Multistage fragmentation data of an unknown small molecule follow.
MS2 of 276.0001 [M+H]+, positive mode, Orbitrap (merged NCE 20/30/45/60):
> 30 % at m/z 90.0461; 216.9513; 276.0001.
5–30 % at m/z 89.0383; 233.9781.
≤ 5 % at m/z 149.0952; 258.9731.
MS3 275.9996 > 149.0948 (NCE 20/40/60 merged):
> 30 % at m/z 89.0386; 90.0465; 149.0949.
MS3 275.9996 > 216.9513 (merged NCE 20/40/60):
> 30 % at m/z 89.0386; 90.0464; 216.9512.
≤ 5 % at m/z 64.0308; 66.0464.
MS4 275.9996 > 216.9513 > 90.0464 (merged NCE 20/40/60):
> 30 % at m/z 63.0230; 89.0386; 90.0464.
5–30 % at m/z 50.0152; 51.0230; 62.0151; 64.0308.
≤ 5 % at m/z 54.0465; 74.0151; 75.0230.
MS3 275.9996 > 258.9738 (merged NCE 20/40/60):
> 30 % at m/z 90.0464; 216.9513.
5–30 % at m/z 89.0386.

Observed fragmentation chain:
C8H11IN3+ -(I)-> C8H11N3+
C8H11IN3+ -(CH5N3)-> C7H6I+ -(I)-> C7H6+
C8H11IN3+ -(H3N)-> C8H8IN2+
Question: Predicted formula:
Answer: C8H10IN3
Question: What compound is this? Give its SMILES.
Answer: NC(N)=NCc1cccc(I)c1
Question: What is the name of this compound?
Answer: Iobenguane
